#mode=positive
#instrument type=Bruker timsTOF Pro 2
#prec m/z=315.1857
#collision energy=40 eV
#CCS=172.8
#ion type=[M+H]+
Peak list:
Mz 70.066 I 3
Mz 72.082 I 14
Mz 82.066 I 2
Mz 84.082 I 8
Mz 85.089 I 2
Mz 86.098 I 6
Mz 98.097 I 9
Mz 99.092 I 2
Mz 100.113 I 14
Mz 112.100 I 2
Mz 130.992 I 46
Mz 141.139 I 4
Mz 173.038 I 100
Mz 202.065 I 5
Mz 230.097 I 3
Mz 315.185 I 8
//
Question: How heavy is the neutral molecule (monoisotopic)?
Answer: 314.1776
Question: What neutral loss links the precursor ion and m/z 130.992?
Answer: C11H24N2
Question: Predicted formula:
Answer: C14H26N4O2S
Question: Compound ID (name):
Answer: 2-ethyl-4-methyl-1-{[1-(propan-2-yl)-1H-pyrazol-4-yl]sulfonyl}-1,4-diazepane
Question: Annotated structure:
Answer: CCC1CN(C)CCCN1S(=O)(=O)c1cnn(C(C)C)c1
